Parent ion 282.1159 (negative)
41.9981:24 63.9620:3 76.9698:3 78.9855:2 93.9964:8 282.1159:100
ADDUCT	[M-H]-
FORMULA	C14H21NO3S
GROUPS	amide, sulfonamide, benzene ring
SMILES	CC(C)Cc1ccc(C(C)C(=O)NS(C)(=O)=O)cc1
NAME	reparixin
INSTRUMENT	Orbitrap ID-X
COLLISION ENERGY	NCE 20/45/60 merged
